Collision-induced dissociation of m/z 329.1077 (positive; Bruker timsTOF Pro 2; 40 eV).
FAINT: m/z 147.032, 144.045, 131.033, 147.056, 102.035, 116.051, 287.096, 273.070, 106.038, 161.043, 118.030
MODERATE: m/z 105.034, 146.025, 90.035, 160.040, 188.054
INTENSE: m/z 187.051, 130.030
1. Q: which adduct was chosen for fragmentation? [M+H]+
2. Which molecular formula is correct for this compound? C16H16N4O2S
3. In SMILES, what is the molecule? c1(NC(=O)c2ccccc2-c2nnc(C)o2)nc(CCC)cs1
